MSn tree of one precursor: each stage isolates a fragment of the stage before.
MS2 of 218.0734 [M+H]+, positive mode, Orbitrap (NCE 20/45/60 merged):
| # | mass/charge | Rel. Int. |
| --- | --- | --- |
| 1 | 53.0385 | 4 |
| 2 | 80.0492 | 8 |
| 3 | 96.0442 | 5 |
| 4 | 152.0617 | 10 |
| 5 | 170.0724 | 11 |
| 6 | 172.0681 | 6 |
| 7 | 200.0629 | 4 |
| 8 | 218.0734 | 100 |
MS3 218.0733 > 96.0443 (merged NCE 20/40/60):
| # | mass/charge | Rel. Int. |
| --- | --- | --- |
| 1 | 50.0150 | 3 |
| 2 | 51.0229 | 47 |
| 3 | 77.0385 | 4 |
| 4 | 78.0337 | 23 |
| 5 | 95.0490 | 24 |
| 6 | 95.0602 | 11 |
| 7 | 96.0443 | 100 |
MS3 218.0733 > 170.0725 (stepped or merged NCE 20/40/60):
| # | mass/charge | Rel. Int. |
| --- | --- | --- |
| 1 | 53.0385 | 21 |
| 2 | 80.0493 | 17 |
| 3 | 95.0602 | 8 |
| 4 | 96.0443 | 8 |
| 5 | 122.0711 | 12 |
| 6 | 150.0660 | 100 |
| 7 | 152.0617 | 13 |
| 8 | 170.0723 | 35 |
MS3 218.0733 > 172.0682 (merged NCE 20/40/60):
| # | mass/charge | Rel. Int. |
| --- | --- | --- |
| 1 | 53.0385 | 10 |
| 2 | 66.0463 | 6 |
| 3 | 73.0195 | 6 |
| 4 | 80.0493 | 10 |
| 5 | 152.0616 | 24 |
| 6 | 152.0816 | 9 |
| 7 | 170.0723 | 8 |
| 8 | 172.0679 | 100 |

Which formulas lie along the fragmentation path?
C8H10F2N3O2+ -(CHFO)-> C7H9FN3O+
C8H10F2N3O2+ -(CH2O2)-> C7H8F2N3+
Q: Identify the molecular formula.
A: C8H9F2N3O2
Q: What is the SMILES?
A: C1(C(=O)O)CCc2nnc(C(F)F)n2C1
Q: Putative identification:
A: 3-(difluoromethyl)-5H,6H,7H,8H-[1,2,4]triazolo[4,3-a]pyridine-6-carboxylic acid
